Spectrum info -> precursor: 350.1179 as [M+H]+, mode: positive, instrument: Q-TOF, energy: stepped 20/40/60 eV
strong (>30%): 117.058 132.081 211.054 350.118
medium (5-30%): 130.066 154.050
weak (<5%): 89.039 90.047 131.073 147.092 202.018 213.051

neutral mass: 349.1096
precursor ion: C16H20N3O4S+
fragments: 211.054 C9H11N2O2S+, 132.081 C9H10N+, 130.066 C9H8N+, 117.058 C8H7N+, 90.047 C7H6+
formula: C16H19N3O4S
groups: ester, methoxy, sulfonamide, pyridine
smiles: COC(=O)c1cc(S(=O)(=O)NCC2(c3ccccn3)CC2)cn1C
name: methyl 1-methyl-4-({[1-(pyridin-2-yl)cyclopropyl]methyl}sulfamoyl)-1H-pyrrole-2-carboxylate
